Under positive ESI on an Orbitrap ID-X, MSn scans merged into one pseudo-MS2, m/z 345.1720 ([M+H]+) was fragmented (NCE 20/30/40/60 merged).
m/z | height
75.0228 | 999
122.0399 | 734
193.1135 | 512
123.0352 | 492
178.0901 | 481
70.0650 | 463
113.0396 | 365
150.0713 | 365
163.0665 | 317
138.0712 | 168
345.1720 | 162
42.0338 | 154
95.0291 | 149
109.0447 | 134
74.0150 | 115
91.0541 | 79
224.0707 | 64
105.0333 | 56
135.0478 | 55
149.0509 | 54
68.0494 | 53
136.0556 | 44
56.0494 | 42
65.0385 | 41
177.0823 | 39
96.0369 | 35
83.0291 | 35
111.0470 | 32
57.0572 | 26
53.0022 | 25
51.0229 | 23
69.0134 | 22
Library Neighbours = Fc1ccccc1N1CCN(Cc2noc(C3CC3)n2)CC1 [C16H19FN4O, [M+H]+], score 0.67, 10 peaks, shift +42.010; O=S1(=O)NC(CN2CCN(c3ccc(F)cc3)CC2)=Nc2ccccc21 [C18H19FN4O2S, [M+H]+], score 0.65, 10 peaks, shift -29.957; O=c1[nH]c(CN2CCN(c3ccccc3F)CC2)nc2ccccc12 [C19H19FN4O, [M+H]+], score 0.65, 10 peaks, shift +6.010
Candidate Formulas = C18H21FN4O2 (-0.4 ppm), C9H23F2N8O2P (-0.7 ppm), C13H22ClFN8 (+2.1 ppm), C13H30ClN2O4P (+4.5 ppm); 28 CHNOPSFCl formulas within 5 ppm
Formula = C18H21FN4O2
Diagnostic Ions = 109.0447 = fluorobenzyl
Smiles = CC(=NNC(=O)CN1CCN(c2ccc(F)cc2)CC1)c1ccco1
Name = 2-[4-(4-fluorophenyl)-1-piperazinyl]-N'-[1-(2-furyl)ethylidene]acetohydrazide
